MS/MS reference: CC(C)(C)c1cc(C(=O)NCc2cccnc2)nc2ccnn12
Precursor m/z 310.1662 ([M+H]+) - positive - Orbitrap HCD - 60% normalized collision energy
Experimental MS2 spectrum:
Large: 92.0492
Medium: 57.0697 65.0383 81.0696 135.0551 161.0948 192.1133
Small: 79.0539 84.0553 93.0571 110.0598 174.1026
